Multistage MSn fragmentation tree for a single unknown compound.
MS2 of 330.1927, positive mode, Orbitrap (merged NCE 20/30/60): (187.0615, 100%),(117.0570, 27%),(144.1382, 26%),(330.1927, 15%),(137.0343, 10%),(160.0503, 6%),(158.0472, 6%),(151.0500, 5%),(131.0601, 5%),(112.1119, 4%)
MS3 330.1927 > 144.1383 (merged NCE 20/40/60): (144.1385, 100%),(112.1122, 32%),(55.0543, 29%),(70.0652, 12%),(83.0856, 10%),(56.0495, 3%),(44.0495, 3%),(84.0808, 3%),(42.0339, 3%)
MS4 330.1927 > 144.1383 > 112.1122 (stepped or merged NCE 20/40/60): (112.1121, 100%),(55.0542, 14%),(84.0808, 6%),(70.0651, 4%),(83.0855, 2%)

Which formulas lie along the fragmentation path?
C17H24N5O2+ -(C9H6N4O)-> C8H18NO+ -(CH4O)-> C7H14N+
Adduct	[M+H]+
Formula	C17H23N5O2
Smiles	COCC1(C)CCN(C(=O)Nc2ccc(-n3cccn3)nc2)CC1
Name	4-(methoxymethyl)-4-methyl-N-[6-(1H-pyrazol-1-yl)pyridin-3-yl]piperidine-1-carboxamide
